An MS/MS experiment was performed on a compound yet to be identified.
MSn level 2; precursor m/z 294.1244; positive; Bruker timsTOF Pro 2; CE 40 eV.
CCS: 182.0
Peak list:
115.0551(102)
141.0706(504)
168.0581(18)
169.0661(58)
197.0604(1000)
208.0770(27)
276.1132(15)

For [M+H]+ the neutral molecule weighs 294.1244 - 1.0073 = 293.1171.
Candidates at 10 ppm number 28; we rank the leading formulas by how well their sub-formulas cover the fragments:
C8H17FN7O2P +2.0 ppm, 100%
C17H15N3O2 +2.4 ppm, 100%
C10H12FN9O +7.6 ppm, 100%
Coverage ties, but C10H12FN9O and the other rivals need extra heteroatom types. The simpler C17H15N3O2 is right (+2.4 ppm; RDBE 12).
Assigned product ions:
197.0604 C13H9O2+, loss of C4H7N3
169.0661 C12H9O+, loss of C5H7N3O
141.0706 C11H9+, loss of C6H7N3O2
Cleaved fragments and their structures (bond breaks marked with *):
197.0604 *C(=O)c1ccc(Oc2ccccc2)cc1
169.0661 *c1ccc(Oc2ccccc2)cc1
Our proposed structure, Cn1cc(NC(=O)c2ccc(Oc3ccccc3)cc2)cn1, matches the formula C17H15N3O2.
